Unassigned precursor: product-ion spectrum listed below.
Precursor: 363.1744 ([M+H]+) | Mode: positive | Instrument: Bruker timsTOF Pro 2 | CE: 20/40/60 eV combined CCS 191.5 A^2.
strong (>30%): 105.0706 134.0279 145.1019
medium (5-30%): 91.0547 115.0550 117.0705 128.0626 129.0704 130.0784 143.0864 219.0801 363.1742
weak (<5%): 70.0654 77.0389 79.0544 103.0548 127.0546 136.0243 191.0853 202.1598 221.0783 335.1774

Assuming [M+H]+, subtracting the adduct gives 363.1744 - 1.0073 = 362.1671 Da for the neutral.
75 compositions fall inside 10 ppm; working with C19H26N2O3S (+2.0 ppm; RDBE 8).
Key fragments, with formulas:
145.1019 C11H13+, loss of C8H14N2O3S
134.0279 C4H8NO2S+, loss of C15H19NO
130.0784 C10H10+, loss of C9H17N2O3S
117.0705 C9H9+, loss of C10H18N2O3S
105.0706 C8H9+, loss of C11H18N2O3S
Best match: Cc1ccccc1C1CC(N(C(=O)CN2CCCS2(=O)=O)C2CC2)C1 [C19H26N2O3S]
